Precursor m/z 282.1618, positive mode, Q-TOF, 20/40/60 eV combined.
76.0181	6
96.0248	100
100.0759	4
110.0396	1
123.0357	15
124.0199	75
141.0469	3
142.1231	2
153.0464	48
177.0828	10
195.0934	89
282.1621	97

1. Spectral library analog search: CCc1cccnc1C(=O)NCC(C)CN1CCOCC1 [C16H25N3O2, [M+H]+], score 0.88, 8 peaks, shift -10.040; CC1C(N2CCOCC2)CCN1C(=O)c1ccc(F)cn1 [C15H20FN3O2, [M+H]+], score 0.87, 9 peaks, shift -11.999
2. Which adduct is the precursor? [M+H]+
3. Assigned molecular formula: C14H20FN3O2
4. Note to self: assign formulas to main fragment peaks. 195.0934 C10H12FN2O+; 177.0828 C10H10FN2+; 153.0464 C7H6FN2O+; 124.0199 C6H3FNO+; 123.0357 C6H4FN2+; 100.0759 C5H10NO+; 96.0248 C5H3FN+; 76.0181 C5H2N+
5. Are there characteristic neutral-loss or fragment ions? 100.0759 = methylene-morpholinium
6. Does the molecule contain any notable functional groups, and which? amide; tertiary amine; pyridine; morpholine; aryl fluoride
7. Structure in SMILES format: CC(CNC(=O)c1ccc(F)cn1)CN1CCOCC1
